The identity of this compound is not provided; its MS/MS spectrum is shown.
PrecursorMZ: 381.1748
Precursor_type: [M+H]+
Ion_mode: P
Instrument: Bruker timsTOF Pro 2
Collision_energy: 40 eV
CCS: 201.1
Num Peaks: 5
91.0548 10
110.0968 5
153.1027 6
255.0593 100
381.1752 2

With [M+H]+ as the ion type, we get M = 381.1748 - 1.0073 = 380.1675.
My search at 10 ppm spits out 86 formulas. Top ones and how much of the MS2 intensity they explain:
C15H23F3N4O4 +1.0 ppm, 100%
C21H24N4OS +1.2 ppm, 100%
C13H20N10O4 +1.6 ppm, 100%
C16H19F3N8 -2.5 ppm, 100%
C11H25N8O5P -2.7 ppm, 100%
Explained-intensity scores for C21H24N4OS and C13H20N10O4 are indistinguishable; the molecular formula is C21H24N4OS (+1.2 ppm, RDBE 12).
Top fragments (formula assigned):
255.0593 C14H11N2OS+, loss of C7H14N2
153.1027 C8H13N2O+, loss of C13H12N2S
110.0968 C7H12N+, loss of C14H13N3OS
91.0548 C7H7+, loss of C14H18N4OS; benzyl/tropylium
Assign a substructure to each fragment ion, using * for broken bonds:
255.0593 *C(=O)c1cc2c(C)nn(Cc3ccccc3)c2s1
153.1027 *C(=O)NC1CC2CNC(C2)C1
110.0968 *C1CC2CNC(C1)C2
91.0548 *Cc1ccccc1
Answer: C21H24N4OS, Cc1nn(Cc2ccccc2)c2sc(C(=O)NC3CC4CNC(C4)C3)cc12
